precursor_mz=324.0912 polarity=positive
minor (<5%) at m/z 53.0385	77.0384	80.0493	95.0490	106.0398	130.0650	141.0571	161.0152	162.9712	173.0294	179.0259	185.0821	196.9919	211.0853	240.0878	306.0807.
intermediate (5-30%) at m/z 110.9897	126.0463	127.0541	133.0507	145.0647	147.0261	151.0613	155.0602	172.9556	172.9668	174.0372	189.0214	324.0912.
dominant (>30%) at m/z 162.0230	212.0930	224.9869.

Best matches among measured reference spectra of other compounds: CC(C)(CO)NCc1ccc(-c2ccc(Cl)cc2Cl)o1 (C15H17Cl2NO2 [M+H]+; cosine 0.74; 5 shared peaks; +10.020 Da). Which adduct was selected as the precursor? [M+H-H2O]+. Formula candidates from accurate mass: C16H15N5O2S (-0.5 ppm), C17H21Cl2NO2 (-1.3 ppm), C13H19ClF3N3S (+1.3 ppm); 38 CHNOPSFCl formulas within 5 ppm. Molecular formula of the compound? C16H15N5O2S. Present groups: alcohol, furan, thiophene, imidazole, pyrimidine. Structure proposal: Cn1cnc2c(NCC(O)c3ccc(-c4cccs4)o3)ncnc21. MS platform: Orbitrap ID-X, MSn scans merged into one pseudo-MS2. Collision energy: NCE 15/20/30/40/60 merged.
